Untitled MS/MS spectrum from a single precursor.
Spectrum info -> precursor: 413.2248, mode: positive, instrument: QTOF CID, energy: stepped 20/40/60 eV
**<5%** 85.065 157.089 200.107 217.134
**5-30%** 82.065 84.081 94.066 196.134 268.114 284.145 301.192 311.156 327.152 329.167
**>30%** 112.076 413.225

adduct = [M+H]+
formula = C24H29FN2O3
smiles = CC(C)(C)C(=O)N1CCC(C(=O)Nc2cccc(COc3cccc(F)c3)c2)CC1
